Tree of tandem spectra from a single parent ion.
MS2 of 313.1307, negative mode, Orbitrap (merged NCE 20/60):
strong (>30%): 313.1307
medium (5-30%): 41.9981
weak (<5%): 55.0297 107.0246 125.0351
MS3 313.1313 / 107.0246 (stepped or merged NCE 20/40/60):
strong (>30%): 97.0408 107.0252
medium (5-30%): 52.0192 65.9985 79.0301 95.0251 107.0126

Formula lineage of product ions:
C16H17N4O3-, minus C11H14N2O2 gives C5H3N2O-
- What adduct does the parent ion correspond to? [M-H]-
- Anyone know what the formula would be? C16H18N4O3
- Write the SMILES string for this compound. Cn1c(=O)[nH]cc(C(=O)N2CC(N)C(c3ccccc3)C2)c1=O
